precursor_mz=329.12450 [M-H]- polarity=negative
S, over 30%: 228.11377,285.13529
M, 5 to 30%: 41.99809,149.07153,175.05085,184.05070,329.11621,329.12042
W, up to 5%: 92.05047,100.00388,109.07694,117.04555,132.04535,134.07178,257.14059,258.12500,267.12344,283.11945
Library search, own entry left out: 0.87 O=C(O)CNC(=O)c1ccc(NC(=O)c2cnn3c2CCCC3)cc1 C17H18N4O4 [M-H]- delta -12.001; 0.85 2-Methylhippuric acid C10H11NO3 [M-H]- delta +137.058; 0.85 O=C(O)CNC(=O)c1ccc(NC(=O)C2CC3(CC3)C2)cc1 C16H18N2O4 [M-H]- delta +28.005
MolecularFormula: C16H18N4O4
What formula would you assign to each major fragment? 285.13529 C15H17N4O2-; 228.11377 C13H14N3O-; 175.05085 C9H7N2O2-; 149.07153 C8H9N2O-; 41.99809 CNO-
Which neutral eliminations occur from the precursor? CO2 (carbon dioxide) to 285.13529
In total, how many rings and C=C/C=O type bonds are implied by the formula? 10
Translate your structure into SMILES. O=C(O)CNC(=O)c1ccc(NC(=O)c2c(C)nn(C)c2C)cc1
Which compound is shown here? 2-{[4-(1,3,5-trimethyl-1H-pyrazole-4-amido)phenyl]formamido}acetic acid
Instrument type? Orbitrap ID-X
Energy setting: 30% (normalized)
